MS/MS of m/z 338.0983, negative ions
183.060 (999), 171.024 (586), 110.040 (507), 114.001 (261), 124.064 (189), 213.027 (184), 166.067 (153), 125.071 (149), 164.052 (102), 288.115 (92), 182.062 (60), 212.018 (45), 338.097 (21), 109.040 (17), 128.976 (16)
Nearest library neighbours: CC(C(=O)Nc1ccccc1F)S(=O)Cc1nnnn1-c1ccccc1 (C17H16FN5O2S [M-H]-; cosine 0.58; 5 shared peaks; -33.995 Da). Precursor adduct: [M-H]-. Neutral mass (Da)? 339.1053. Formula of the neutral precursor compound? C15H18FN3O3S. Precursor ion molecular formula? C15H17FN3O3S-. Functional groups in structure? amide, benzene ring, aryl fluoride. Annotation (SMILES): CC(C)c1noc(CS(=O)C(C)C(=O)Nc2cccc(F)c2)n1. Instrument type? Bruker timsTOF Pro 2. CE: 20 eV. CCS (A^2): 181.3.
